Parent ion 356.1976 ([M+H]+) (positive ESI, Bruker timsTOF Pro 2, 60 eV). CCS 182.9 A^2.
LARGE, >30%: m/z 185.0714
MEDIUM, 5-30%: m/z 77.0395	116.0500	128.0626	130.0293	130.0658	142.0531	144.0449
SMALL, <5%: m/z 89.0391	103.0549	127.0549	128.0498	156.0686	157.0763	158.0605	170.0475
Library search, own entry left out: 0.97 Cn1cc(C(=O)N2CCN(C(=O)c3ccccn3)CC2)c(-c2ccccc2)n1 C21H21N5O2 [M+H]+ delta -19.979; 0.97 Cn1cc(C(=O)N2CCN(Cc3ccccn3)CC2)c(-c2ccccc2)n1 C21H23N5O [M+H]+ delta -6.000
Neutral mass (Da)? 355.1896
Assigned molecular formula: C20H25N3O3
Present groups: amide, benzene ring, pyrazole
Best-matching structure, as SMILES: Cn1cc(C(=O)N2CCOCC3(CCOCC3)C2)c(-c2ccccc2)n1
